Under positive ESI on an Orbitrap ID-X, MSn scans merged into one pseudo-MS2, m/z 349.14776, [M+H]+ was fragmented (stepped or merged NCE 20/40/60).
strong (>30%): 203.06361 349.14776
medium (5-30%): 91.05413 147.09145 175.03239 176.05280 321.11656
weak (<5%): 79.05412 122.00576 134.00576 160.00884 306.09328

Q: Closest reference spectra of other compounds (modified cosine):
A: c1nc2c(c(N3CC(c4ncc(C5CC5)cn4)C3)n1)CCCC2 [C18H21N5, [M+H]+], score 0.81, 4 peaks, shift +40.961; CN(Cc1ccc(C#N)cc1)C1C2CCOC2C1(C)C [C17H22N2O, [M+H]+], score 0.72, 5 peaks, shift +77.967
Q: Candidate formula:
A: C20H20N4S
Q: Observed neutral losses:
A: C2H4 (ethylene) to 321.11656
Q: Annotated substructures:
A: benzene ring, thiophene, imidazole, pyrimidine
Q: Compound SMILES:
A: Cc1nc(-n2cnc3cc(C)c(C)cc32)c2c3c(sc2n1)CCCC3
